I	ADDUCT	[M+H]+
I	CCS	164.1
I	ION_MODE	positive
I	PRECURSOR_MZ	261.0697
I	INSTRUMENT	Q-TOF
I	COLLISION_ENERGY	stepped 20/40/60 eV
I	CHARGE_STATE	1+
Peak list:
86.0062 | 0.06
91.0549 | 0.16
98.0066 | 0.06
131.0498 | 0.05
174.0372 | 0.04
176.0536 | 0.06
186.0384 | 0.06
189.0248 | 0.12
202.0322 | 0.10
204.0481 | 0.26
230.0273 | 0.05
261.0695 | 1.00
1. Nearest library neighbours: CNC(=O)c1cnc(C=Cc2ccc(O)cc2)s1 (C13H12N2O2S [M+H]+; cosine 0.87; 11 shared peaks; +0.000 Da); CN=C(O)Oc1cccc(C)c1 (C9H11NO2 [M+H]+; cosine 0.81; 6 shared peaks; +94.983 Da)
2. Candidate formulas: C13H12N2O2S (+1.8 ppm), C10H13FN2O3S (-2.6 ppm), C11H17O3PS (-4.5 ppm), C12H17ClO2S (-5.2 ppm), C9H12N2O7 (-7.8 ppm); 36 CHNOPSFCl formulas within 10 ppm
3. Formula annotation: C13H12N2O2S
4. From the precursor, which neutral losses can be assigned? CH5N (methylamine) to 230.0273
5. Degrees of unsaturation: 9
6. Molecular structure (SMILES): CNC(=O)c1cnc(C=Cc2cccc(O)c2)s1
7. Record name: 2-[2-(3-hydroxyphenyl)ethenyl]-N-methyl-1,3-thiazole-5-carboxamide
